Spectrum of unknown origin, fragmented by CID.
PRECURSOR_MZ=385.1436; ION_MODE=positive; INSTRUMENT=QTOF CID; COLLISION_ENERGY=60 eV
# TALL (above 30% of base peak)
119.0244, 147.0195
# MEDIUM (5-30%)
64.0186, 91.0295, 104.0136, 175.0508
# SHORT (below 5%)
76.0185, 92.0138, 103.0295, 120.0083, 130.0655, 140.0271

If [M+H]+ is correct, the neutral compound is 385.1436 - 1.0073 = 384.1363 Da.
10 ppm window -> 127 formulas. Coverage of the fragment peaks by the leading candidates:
C13H21ClN10S +0.9 ppm, 100%
C18H20N6O2S -1.4 ppm, 100%
C15H18F2N6O4 +1.5 ppm, 100%
C20H21ClN4O2 +2.7 ppm, 100%
Both C20H21ClN4O2 and C13H21ClN10S annotate the same product ions, yet the formula is C20H21ClN4O2 (+2.7 ppm, RDBE 12).
Diagnostic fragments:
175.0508 C9H7N2O2+, loss of C11H15ClN2
147.0195 C7H3N2O2+, loss of C13H19ClN2
130.0655 C9H8N+, loss of C11H14ClN3O2
119.0244 C6H3N2O+, loss of C14H19ClN2O
104.0136 C6H2NO+, loss of C14H20ClN3O
91.0295 C5H3N2+, loss of C15H19ClN2O2
64.0186 C4H2N+, loss of C16H20ClN3O2
Identified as 1-(2-chlorophenyl)-4-{3-ethyl-[1,2]oxazolo[5,4-b]pyridine-5-carbonyl}-1,4-diazepane (C20H21ClN4O2); SMILES: CCc1noc2ncc(C(=O)N3CCCN(c4ccccc4Cl)CC3)cc12
